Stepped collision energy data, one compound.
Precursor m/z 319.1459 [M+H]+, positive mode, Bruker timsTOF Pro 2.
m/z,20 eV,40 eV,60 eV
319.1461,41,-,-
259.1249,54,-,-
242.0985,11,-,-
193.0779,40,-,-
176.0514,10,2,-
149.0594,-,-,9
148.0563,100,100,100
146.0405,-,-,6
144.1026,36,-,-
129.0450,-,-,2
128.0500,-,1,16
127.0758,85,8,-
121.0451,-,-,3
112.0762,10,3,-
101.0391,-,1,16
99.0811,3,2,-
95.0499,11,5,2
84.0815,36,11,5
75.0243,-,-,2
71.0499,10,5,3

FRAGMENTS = 259.1249 C15H16FN2O+; 242.0985 C15H13FNO+; 193.0779 C10H10FN2O+; 148.0563 C9H7FN+; 144.1026 C7H14NO2+; 128.0500 C9H6N+; 127.0758 C7H11O2+; 112.0762 C6H10NO+
FORMULA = C17H19FN2O3
NAME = methyl 2-cyclopropyl-2-[2-(6-fluoro-1H-indol-3-yl)acetamido]propanoate
SMILES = C(C(=O)NC(C)(C(=O)OC)C1CC1)c1c[nH]c2cc(F)ccc12
